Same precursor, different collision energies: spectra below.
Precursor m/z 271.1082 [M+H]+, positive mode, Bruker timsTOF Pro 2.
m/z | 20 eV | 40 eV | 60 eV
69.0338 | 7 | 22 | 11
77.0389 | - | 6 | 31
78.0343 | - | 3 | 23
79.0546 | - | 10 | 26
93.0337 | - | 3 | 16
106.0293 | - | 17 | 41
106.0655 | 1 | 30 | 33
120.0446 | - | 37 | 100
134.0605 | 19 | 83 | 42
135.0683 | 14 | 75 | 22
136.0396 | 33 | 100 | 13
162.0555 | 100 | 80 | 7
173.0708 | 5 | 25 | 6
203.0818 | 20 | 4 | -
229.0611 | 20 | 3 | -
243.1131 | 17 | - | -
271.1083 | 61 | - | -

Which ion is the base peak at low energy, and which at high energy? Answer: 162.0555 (C9H8NO2+) and 120.0446 (C7H6NO+), respectively.
Question: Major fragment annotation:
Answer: 243.1131 C14H15N2O2+, 229.0611 C12H9N2O3+, 203.0818 C11H11N2O2+, 173.0708 C10H9N2O+, 162.0555 C9H8NO2+, 136.0396 C7H6NO2+, 135.0683 C8H9NO+, 134.0605 C8H8NO+
Question: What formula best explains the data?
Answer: C15H14N2O3
Question: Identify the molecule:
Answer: 4-(5-cyclopropyl-1,2-oxazole-3-carbonyl)-3,4-dihydro-2H-1,4-benzoxazine
Question: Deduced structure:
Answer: O=C(c1cc(C2CC2)on1)N1CCOc2ccccc21
